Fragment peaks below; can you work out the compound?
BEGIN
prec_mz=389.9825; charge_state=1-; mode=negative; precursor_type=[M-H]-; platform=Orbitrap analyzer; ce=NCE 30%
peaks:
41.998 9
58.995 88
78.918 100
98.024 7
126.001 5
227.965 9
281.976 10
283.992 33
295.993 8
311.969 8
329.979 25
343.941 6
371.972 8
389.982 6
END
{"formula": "C14H18BrNO3S2", "smiles": "COc1ccc(Br)c(C(=O)NCC2(O)CSCCSC2)c1"}
